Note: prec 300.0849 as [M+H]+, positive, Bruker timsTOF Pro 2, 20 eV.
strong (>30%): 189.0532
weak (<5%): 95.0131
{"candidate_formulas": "C11H22ClNO2S2 (-1.4 ppm), C14H12F3NO3 (+2.3 ppm), C20H10FNO (+10.0 ppm); 47 CHNOPSFCl formulas within 10 ppm", "formula": "C14H12F3NO3", "smiles": "COc1ccc(C(NC(=O)c2ccco2)C(F)(F)F)cc1"}
